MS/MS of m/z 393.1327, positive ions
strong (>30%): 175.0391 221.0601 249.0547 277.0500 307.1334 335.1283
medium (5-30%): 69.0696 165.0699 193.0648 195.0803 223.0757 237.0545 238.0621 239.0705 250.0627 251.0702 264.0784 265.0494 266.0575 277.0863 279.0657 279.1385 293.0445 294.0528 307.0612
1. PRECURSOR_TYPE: [M+H-H2O]+
2. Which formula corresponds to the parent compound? C23H22O7
3. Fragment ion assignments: 335.1283 C21H19O4+, 307.1334 C20H19O3+, 249.0547 C16H9O3+
4. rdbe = 13
5. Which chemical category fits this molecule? Isoflavonoids / Rotenoids
6. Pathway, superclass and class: Shikimates and Phenylpropanoids; Isoflavonoids; Rotenoids
7. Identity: Usararotenoid C
8. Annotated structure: COc1ccc2c(c1CC=C(C)C)OC1COc3cc4c(cc3C1(O)C2=O)OCO4
9. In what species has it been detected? Millettia usaramensis
10. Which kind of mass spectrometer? Orbitrap ID-X
11. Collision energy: NCE 60
